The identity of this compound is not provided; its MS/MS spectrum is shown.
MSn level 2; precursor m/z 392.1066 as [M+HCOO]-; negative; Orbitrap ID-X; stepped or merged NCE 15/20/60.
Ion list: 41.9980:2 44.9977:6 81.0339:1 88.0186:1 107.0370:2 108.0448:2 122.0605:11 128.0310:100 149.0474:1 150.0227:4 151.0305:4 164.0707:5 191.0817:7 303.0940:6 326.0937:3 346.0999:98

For [M+HCOO]- the neutral molecule weighs 392.1066 - 44.9982 = 347.1084.
Of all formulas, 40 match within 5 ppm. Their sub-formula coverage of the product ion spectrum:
C12H21N5O3S2 -0.5 ppm, 98%
C17H15F2N3O3 +0.7 ppm, 98%
C10H15F2N9OS -1.3 ppm, 98%
C13H14FN9S +2.0 ppm, 98%
C12H19ClFN7S -3.2 ppm, 98%
Explained-intensity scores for C17H15F2N3O3 and C12H21N5O3S2 are indistinguishable; the molecular formula is C17H15F2N3O3 (+0.7 ppm, RDBE 11).
Assign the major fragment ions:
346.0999 C17H14F2N3O3-, loss of formic acid from the adduct (CH2O2)
326.0937 C17H13FN3O3-, loss of CH3FO2
191.0817 C10H11N2O2-, loss of C8H5F2NO3
122.0605 C7H8NO-, loss of C11H8F2N2O4
Suggested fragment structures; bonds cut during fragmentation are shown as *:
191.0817 *NCc1ccc(-c2c(C)noc2C)o1
Spectrum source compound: Cc1noc(C)c1-c1ccc(CNC(=O)Nc2c(F)cccc2F)o1, C17H15F2N3O3.
